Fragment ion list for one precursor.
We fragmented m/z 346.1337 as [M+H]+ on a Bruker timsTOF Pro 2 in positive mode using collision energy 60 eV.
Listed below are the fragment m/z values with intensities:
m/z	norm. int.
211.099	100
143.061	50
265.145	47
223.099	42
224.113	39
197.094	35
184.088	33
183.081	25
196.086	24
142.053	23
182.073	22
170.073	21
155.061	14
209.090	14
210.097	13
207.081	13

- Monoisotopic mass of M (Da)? 345.1259
- Report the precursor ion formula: C16H20N5O2S+
- Top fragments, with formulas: 265.145 C16H17N4+; 223.099 C13H11N4+; 211.099 C12H11N4+; 184.088 C11H10N3+; 170.073 C10H8N3+
- What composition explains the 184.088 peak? C11H10N3+
- Lost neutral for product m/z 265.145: H3NO2S
- Best-fit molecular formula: C16H19N5O2S
- Index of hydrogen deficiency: 10
- Please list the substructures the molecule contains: aniline nitrogen; sulfonamide; benzene ring; piperidine; pyrazole; pyrimidine
- Suggested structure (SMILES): c1(N2CCC(S(N)(=O)=O)CC2)nc2cc(C)nn2c2ccccc12
